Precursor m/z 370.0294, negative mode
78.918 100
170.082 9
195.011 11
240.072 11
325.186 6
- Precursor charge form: [M-H]-
- Molecule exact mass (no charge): 371.0368
- From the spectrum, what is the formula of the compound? C15H18BrNO5
- Functional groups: carboxylic acid; secondary amine; benzene ring; aryl bromide
- Annotation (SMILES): O=C(O)CC1(NCc2cc3c(cc2Br)OCO3)CCOCC1
- Instrument: Bruker timsTOF Pro 2
- Collision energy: 40 eV
- CCS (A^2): 199.5
